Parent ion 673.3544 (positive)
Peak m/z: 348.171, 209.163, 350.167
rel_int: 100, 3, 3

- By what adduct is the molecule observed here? [2M+Na]+
- Computed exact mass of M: 325.1824
- Which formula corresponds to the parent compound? C16H27N3O2S
- Give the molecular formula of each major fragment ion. 348.171 C16H27N3NaO2S+; 209.163 C10H22N2NaO+
- Unsaturation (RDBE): 5
- Annotation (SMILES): Cc1nc(CC(=O)N2CCN(CC(O)C(C)(C)C)CC2)cs1
- Which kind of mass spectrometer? Bruker timsTOF Pro 2
- Energy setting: 60 eV
- Collision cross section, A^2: 272.1
